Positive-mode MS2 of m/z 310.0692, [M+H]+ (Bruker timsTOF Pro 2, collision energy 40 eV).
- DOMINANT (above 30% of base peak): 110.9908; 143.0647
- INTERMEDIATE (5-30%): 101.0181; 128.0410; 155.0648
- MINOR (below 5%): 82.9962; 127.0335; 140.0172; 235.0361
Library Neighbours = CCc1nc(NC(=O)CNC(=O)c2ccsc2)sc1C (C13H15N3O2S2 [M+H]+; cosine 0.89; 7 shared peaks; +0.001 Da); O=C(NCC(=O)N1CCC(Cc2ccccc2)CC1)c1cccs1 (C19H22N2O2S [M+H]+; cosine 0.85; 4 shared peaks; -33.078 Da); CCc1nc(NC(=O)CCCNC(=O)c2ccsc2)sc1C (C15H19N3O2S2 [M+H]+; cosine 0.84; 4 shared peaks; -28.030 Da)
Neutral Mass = 309.0606
Candidate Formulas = C9H16Cl2F3N3O (-1.1 ppm), C9H15N3O7S (-3.7 ppm), C13H15N3O2S2 (+4.4 ppm), C12H14F3NO3S (-8.8 ppm), C6H18ClFN5O2PS (+9.0 ppm); 70 CHNOPSFCl formulas within 10 ppm
Formula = C13H15N3O2S2
Precursor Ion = C13H16N3O2S2+
Fragments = 143.0647 C6H11N2S+; 128.0410 C5H8N2S+; 110.9908 C5H3OS+
Groups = amide, thiophene, thiazole
Smiles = CC(C)c1cnc(NC(=O)CNC(=O)c2ccsc2)s1
